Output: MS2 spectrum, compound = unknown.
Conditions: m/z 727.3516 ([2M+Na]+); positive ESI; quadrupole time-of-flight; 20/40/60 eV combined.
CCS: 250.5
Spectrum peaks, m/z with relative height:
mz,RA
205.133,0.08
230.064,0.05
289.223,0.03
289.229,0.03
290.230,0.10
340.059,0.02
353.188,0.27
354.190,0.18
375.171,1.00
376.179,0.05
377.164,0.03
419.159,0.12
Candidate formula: C18H28N2O3S. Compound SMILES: Cc1cccc(CS(=O)(=O)N2CCCC(CNC(=O)C(C)C)C2)c1.
